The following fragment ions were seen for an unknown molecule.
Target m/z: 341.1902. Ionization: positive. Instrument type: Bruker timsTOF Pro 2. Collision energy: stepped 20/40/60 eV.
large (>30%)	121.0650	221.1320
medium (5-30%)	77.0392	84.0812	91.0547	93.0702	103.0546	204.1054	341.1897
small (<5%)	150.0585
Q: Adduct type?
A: [M+H]+
Q: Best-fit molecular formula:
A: C17H28N2O3S
Q: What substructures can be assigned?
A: phenol; secondary amine; sulfonamide; benzene ring; piperidine
Q: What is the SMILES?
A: CC(C)CS(=O)(=O)N1CCC(NC(C)c2cccc(O)c2)CC1
